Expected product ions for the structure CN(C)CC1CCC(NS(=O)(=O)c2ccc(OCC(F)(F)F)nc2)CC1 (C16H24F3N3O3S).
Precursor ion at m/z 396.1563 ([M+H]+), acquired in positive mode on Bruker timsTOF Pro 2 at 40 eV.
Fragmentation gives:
67.055|3% C5H7+, 93.021|6% C5H3NO+, 93.070|8% C7H9+, 95.086|100% C7H11+, 107.037|2% C6H5NO+, 140.144|2% C9H18N+,
176.033|30% C7H5F3NO+, 192.027|2%, 194.043|4%, 204.039|27%, 239.994|40% C7H5F3NO3S+, 257.021|7%,
396.157|50% C16H25F3N3O3S+
